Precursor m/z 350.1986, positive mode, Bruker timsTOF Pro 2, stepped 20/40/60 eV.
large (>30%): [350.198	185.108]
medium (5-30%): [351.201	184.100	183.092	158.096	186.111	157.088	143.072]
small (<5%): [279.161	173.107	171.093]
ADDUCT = [M+H]+
CANDIDATE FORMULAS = C18H28N3O2P (-1.7 ppm), C20H23N5O (+3.0 ppm), C14H25F2N5O3 (-3.5 ppm), C12H27N7O3S (+4.9 ppm), C13H28N5O4P (+9.8 ppm); 28 CHNOPSFCl formulas within 10 ppm
FORMULA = C20H23N5O
SMILES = c12ccccc1c(N1CC(C(N)=O)C(c3cnn(C)c3)C1)c(C)c(C)n2
